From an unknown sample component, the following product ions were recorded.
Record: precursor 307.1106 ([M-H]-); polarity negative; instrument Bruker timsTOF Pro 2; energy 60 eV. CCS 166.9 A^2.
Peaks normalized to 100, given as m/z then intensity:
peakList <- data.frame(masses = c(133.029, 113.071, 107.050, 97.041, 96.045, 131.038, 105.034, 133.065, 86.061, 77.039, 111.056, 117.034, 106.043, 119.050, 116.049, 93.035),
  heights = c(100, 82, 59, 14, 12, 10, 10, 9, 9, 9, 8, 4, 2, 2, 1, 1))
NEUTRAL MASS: 308.1195
PRECURSOR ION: C15H19N2O3S-
FORMULA: C15H20N2O3S
RDBE: 7
GROUPS: amide, phenol, thioether, benzene ring
SMILES: CC(NC(=O)Cc1ccccc1O)C(=O)N1CCSCC1
NAME: 2-(2-hydroxyphenyl)-N-[1-oxo-1-(thiomorpholin-4-yl)propan-2-yl]acetamide
